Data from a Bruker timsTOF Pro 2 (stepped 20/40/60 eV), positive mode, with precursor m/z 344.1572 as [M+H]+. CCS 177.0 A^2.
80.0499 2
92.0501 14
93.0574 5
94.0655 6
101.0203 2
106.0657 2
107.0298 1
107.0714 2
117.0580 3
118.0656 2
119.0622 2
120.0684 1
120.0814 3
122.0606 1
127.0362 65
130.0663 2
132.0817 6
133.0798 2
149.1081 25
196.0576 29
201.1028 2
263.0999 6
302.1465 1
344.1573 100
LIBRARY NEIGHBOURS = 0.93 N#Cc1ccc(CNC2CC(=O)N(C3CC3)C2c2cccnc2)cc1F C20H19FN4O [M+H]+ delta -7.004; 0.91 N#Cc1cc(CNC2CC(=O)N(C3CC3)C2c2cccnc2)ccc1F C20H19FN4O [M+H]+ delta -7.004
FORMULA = C19H19F2N3O
SMILES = O=C1CC(NCc2cccc(F)c2F)C(c2cccnc2)N1C1CC1
